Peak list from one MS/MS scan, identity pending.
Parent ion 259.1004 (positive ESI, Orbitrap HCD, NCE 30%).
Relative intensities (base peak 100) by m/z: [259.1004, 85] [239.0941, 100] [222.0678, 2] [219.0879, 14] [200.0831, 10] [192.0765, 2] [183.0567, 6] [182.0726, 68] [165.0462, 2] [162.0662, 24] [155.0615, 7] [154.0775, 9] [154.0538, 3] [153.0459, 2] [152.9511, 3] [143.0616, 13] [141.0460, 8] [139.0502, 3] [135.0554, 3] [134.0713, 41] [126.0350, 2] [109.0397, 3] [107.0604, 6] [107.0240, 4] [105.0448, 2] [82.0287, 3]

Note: [M+H]+ assumed; M = 259.1004 - 1.0073 = 258.0931 Da.
Even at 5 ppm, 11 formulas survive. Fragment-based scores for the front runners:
C11H16FN2O2P -0.8 ppm, 50%
C10H12F2N4O2 +1.1 ppm, 94%
C10H20F2OS2 +2.9 ppm, 33%
C13H14N4S -3.1 ppm, 17%
C5H13ClF2N8 +4.4 ppm, 18%
Selected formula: C10H12F2N4O2 (error +1.1 ppm, RDBE 6).
Main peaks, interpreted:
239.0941 C10H12FN4O2+, loss of hydrogen fluoride (FH)
219.0879 C10H11N4O2+, loss of F2H2
200.0831 C8H11FN3O2+, loss of C2H2FN
182.0726 C8H9FN3O+, loss of C2H4FNO
107.0240 C5H3N2O+, loss of C5H10F2N2O
Correct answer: Cn1c(NCC(C)(F)F)c(C#N)c(=O)n(C)c1=O with formula C10H12F2N4O2
